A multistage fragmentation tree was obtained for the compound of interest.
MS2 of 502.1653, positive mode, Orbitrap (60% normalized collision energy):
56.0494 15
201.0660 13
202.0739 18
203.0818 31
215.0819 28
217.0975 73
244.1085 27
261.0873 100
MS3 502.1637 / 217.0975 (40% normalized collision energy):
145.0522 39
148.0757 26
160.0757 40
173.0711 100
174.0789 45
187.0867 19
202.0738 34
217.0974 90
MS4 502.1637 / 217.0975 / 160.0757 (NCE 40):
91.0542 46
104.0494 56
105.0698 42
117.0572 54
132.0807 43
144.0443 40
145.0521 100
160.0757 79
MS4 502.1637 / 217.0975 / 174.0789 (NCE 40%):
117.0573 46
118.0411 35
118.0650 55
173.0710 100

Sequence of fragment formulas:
C24H28N3O7S+, minus C12H15NO5S gives C12H13N2O2+, minus C2H3NO gives C10H10NO+
C24H28N3O7S+, minus C12H15NO5S gives C12H13N2O2+, minus C2H3O gives C10H10N2O+
ADDUCT: [M+H]+
FORMULA: C24H27N3O7S
NAME: Asapiprant
SMILES: c1(N2CCN(S(=O)(=O)c3ccc(OC(C)C)cc3)CC2)ccc(-c2ncco2)c(OCC(=O)O)c1
